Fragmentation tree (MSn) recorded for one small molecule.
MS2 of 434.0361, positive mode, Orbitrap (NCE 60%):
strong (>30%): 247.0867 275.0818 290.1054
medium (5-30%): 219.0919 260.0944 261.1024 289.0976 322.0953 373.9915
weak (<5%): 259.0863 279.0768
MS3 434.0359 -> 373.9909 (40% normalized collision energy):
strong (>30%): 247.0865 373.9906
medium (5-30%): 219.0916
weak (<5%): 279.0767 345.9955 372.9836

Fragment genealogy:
C18H17IN3O2+ -(C2H6NO)-> C16H11IN2O+
Adduct	[M+H]+
Formula	C18H16IN3O2
Smiles	COc1cccc(Nc2c(C(N)=O)cnc3c(C)cc(I)cc23)c1
Name	6-iodo-4-(3-methoxyphenylamino)-8-methylquinoline-3-carboxamide
